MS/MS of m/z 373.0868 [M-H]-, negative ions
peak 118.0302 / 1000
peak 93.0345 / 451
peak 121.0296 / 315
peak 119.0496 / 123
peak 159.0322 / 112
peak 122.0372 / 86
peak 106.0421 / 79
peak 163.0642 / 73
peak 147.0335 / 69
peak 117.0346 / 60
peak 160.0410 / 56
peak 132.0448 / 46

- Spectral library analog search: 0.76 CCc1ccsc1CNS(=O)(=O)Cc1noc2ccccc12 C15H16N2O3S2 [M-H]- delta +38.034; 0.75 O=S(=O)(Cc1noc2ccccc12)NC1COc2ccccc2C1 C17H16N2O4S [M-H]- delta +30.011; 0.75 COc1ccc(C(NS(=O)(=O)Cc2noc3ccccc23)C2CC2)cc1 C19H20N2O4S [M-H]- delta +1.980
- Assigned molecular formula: C18H18N2O5S
- Which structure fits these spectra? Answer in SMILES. n1oc2ccccc2c1CS(=O)(=O)NC1COc2c(cccc2OC)C1
- Which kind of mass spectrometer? Bruker timsTOF Pro 2
- Which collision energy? 60 eV
- CCS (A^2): 186.5
